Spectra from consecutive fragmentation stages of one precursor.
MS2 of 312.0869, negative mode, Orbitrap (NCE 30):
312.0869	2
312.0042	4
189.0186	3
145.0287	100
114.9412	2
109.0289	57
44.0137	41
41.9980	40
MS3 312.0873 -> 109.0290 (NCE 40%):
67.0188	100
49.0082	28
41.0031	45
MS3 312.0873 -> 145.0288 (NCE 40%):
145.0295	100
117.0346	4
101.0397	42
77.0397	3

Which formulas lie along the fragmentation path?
C17H14NO5- -(C11H9NO3)-> C6H5O2-
C17H14NO5- -(C8H9NO3)-> C9H5O2-
adduct	[M-H]-
formula	C17H15NO5
smiles	O=C(NCCC(O)c1ccco1)c1cc(=O)c2ccccc2o1
